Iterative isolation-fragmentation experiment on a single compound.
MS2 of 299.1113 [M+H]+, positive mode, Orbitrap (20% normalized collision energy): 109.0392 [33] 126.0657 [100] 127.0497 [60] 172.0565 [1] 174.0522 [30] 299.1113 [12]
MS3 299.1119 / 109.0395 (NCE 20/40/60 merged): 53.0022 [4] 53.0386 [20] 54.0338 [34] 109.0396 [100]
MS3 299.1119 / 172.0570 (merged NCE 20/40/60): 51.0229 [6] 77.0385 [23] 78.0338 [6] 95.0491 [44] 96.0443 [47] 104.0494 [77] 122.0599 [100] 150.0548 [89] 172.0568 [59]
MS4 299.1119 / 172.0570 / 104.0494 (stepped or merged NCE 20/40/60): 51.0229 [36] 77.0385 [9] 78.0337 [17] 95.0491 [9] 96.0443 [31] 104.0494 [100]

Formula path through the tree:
C13H14F3N4O+, minus C8H9F3N2 gives C5H5N2O+
Question: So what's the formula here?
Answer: C13H13F3N4O
Question: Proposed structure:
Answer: Cc1cc(C(=O)NC(C)c2ccc(C(F)(F)F)nc2)n[nH]1
